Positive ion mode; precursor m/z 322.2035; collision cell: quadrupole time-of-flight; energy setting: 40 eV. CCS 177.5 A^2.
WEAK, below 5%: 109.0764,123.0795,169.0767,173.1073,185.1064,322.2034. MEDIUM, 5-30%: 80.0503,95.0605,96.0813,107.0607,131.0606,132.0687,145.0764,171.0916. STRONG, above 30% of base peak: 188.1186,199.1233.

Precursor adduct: [M+H]+
Determine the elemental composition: C19H23N5
Give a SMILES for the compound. Nc1cc(CN2CCC(Cc3nc4ccccc4[nH]3)CC2)ccn1
